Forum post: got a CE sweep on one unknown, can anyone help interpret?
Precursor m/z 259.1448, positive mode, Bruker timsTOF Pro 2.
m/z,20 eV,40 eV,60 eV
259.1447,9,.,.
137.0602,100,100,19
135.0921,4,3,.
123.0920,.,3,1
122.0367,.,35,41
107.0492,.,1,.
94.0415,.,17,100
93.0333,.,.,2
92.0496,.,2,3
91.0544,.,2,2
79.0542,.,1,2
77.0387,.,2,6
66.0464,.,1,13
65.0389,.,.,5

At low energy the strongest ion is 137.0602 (C8H9O2+), but at high energy 94.0415 (C6H6O+) outgrows it.
Q: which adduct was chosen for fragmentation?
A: [M+H]+
Q: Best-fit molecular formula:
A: C15H18N2O2
Q: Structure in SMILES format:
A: COc1ccc(CN(C)c2cccc(C)n2)cc1O
